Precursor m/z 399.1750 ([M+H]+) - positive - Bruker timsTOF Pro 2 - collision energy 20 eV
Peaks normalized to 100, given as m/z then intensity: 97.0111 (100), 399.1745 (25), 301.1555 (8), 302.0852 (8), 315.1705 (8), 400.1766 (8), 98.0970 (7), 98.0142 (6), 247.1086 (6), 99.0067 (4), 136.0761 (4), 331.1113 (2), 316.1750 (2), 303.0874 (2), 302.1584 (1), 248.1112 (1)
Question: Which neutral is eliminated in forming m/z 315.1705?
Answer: C4H4S
Question: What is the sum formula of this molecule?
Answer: C22H26N2O3S
Question: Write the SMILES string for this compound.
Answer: COc1ccc(N(Cc2cccs2)C(=O)C2CC(=O)N(C3CCCC3)C2)cc1
